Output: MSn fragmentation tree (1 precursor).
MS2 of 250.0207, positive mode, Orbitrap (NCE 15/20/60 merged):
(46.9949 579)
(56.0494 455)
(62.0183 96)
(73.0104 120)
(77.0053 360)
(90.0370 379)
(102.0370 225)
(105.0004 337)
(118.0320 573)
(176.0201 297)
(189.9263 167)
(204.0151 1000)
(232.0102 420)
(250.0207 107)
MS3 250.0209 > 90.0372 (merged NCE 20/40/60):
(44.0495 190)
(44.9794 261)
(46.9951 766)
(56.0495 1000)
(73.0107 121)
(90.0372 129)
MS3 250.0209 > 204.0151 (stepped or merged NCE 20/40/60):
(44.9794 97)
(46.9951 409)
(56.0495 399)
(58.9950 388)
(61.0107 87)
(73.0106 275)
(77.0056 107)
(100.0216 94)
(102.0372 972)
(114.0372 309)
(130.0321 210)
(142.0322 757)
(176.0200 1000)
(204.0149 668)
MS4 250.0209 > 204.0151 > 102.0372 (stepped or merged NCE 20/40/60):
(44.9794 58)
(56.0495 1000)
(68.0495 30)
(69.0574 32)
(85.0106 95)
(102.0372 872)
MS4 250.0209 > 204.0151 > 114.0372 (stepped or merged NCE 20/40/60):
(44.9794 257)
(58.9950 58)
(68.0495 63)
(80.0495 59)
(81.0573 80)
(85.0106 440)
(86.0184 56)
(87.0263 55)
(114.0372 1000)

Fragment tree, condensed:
C8H12NO4S2+ -(C5H4O4S)-> C3H8NS+
C8H12NO4S2+ -(CH2O2)-> C7H10NO2S2+ -(C3H2O2S)-> C4H8NS+
C8H12NO4S2+ -(CH2O2)-> C7H10NO2S2+ -(C2H2O2S)-> C5H8NS+
Question: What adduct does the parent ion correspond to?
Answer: [M+H]+
Question: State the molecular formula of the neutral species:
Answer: C8H11NO4S2
Question: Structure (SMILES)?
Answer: S1CCC(NC(=O)CSCC(=O)O)C1=O
Question: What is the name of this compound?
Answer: Erdosteine
